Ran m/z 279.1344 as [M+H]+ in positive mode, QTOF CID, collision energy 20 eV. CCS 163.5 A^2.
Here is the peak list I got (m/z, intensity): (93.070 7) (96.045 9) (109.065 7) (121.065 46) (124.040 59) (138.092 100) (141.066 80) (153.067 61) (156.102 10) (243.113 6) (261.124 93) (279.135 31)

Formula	C14H18N2O4
Smiles	Cc1cc(CC(=O)N2CCC3(CC2)CC3C(=O)O)no1
